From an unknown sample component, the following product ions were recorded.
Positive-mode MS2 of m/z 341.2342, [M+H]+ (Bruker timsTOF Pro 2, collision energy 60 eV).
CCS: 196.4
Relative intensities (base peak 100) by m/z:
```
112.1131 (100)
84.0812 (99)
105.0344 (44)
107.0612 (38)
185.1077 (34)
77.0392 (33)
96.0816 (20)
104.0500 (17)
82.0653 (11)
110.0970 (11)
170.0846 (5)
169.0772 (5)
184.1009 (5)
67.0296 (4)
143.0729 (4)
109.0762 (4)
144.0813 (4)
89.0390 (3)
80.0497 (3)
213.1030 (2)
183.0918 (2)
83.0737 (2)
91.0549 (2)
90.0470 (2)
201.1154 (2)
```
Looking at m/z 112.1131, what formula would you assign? C7H14N+. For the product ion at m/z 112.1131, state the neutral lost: C13H15N3O. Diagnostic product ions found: 105.0344 = benzoyl; 84.0812 = tetrahydropyridinium (piperidine type); 77.0392 = phenyl. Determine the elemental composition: C20H28N4O. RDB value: 9. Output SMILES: CCN1CCCC(NC(=O)c2ccc(Cn3nc(C)cc3C)cc2)C1. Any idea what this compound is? 4-[(3,5-dimethyl-1H-pyrazol-1-yl)methyl]-N-(1-ethylpiperidin-3-yl)benzamide.
